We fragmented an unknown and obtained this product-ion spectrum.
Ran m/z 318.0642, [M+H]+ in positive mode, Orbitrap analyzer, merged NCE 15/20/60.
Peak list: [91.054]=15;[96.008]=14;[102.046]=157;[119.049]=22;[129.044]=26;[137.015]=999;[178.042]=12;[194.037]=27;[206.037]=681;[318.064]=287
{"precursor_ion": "C15H13ClN3O3+", "formula": "C15H12ClN3O3", "rdbe": "11", "groups": "amide; benzene ring; aryl chloride", "smiles": "C(NC(=O)c1cnco1)c1nc(C)c(-c2ccc(Cl)cc2)o1"}
